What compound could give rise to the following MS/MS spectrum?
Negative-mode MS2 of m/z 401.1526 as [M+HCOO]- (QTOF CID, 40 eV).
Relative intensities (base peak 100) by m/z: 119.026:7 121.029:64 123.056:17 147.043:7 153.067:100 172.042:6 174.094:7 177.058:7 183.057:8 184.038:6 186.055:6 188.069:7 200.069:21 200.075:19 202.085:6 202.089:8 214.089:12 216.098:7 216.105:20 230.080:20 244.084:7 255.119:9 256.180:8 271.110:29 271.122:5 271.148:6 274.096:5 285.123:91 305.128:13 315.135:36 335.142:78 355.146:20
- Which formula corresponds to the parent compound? C17H22F2N2O4
- Can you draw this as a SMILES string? O=C(NCc1ccc2c(c1)OCCCO2)C1COCCN1CC(F)F
